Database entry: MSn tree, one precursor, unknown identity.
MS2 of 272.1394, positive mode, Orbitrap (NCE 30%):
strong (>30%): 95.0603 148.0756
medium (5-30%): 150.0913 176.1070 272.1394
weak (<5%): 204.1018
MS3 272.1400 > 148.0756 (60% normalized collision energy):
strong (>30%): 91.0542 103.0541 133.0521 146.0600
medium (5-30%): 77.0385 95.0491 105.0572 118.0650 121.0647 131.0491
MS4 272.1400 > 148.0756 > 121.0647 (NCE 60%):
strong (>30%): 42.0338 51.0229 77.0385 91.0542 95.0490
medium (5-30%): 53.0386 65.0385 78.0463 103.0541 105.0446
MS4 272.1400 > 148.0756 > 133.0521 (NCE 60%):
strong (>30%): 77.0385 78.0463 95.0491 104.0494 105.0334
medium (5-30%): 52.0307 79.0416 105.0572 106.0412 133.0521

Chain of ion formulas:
C15H18N3O2+ -(C6H8N2O)-> C9H10NO+ -(CHN)-> C8H9O+
C15H18N3O2+ -(C6H8N2O)-> C9H10NO+ -(CH3)-> C8H7NO+
ADDUCT	[M+H]+
FORMULA	C15H17N3O2
SMILES	n1cccn1C(C)C(=O)N1CCc2ccc(O)cc2C1
